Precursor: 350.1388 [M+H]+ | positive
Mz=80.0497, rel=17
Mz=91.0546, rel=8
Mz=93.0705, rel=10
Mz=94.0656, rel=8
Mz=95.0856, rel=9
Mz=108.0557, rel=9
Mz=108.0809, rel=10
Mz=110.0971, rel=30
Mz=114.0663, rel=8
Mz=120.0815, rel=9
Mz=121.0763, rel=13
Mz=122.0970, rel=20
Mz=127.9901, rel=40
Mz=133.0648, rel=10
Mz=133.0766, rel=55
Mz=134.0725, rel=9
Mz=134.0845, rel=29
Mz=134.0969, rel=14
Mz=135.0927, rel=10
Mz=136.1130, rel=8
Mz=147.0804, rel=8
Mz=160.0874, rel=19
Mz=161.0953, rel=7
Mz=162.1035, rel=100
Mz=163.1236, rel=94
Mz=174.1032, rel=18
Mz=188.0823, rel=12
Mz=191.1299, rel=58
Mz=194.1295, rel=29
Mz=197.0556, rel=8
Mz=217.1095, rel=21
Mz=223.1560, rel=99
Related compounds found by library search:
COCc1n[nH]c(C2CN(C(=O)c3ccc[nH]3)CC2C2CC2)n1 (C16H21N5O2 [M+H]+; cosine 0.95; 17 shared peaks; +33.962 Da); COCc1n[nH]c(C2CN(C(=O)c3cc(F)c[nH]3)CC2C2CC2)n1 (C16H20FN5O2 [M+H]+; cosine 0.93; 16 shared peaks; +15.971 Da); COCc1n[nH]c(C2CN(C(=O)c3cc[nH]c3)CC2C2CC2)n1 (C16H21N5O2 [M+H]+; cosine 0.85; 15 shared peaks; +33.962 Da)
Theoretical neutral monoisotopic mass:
349.1306
Deduce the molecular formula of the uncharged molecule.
C16H20ClN5O2
Canonical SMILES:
COCc1n[nH]c(C2CN(C(=O)c3cc(Cl)c[nH]3)CC2C2CC2)n1
Instrument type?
Bruker timsTOF Pro 2
Energy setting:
40 eV
CCS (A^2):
185.0
